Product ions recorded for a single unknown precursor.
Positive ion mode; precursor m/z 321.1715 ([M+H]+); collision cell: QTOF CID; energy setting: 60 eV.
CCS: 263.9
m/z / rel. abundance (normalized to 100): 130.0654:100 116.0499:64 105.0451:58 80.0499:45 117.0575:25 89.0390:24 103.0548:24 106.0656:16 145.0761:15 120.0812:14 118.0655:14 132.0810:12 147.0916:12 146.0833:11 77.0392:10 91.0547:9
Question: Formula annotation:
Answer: C19H20N4O
Question: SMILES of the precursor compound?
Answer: CN1C(=O)CC(CNCc2cccc(C#N)c2)C1c1ccncc1
